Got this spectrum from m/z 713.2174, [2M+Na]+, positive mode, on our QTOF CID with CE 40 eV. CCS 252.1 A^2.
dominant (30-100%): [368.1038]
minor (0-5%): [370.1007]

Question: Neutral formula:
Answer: C19H20ClNO3
